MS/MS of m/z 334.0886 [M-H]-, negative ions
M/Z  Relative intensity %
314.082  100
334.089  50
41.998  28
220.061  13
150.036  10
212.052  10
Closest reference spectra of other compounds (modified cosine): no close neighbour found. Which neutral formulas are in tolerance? C9H19F2N3O6S (-1.2 ppm), C11H24F2NO2PS2 (+1.4 ppm), C7H17Cl2F2N9 (+2.0 ppm), C17H15F2NO4 (-3.1 ppm), C11H23ClFNO5S (-3.2 ppm); 39 CHNOPSFCl formulas within 5 ppm. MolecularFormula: C17H15F2NO4. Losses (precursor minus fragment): FH (hydrogen fluoride) to 314.082. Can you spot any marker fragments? 41.998 = cyanate. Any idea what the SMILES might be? CC(O)(CNC(=O)c1ccc(F)cc1F)c1ccc2c(c1)OCO2. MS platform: Orbitrap ID-X. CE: NCE 20%.
